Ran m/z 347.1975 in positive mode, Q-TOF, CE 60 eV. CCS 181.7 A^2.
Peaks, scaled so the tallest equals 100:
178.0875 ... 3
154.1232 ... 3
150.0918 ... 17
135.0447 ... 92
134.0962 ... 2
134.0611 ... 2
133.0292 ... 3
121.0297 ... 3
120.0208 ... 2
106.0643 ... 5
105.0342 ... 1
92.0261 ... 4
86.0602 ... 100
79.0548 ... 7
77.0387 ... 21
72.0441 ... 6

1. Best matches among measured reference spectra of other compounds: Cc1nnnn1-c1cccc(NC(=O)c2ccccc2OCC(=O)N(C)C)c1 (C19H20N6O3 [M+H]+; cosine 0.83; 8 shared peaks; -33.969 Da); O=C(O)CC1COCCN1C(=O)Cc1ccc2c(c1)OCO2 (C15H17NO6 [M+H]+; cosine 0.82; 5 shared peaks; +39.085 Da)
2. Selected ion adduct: [M+H]+
3. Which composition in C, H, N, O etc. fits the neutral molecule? C19H26N2O4
4. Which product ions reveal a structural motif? 77.0387 = phenyl
5. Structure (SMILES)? CN(C)C(=O)COc1ccccc1C(=O)N1CCCC2(CCOC2)C1
